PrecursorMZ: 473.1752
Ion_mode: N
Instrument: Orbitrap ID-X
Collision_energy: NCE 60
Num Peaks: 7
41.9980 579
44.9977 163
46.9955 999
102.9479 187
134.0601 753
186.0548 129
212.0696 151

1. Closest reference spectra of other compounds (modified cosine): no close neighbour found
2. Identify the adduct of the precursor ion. [M+HCOO]-
3. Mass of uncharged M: 428.1770
4. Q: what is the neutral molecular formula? C23H28N2O4S
5. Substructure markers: 41.9980 = cyanate
6. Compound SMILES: COC(=O)C(CCSC)NC(=O)C(Cc1ccccc1)NC(=O)c1ccc(C)cc1
